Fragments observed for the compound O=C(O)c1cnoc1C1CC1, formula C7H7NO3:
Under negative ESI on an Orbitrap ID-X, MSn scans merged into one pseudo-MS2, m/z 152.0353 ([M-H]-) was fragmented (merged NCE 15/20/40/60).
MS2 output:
large (>30%): 108.0451 [C6H6NO-]. medium (5-30%): 40.0190 [C2H2N-] / 65.9982 [C3NO-] / 67.0061 [C3HNO-] / 67.0186. small (<5%): 41.0029 / 50.0032 [C3N-] / 152.0346 [C7H6NO3-].
